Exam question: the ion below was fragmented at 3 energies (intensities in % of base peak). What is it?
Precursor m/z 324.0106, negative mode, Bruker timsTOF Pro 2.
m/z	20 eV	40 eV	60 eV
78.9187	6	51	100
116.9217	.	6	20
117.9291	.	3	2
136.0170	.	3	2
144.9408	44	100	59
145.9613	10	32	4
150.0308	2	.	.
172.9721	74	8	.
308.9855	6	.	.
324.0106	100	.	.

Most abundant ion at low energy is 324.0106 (C11H11BrN5O2-); at high energy it is 78.9187 (Br-).
1. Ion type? [M-H]-
2. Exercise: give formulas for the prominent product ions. 172.9721 C5H6BrN2-, 144.9408 C3H2BrN2-, 78.9187 Br-
3. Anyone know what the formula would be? C11H12BrN5O2
4. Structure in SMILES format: CCn1ncc(Br)c1C(=O)Nc1ncncc1OC
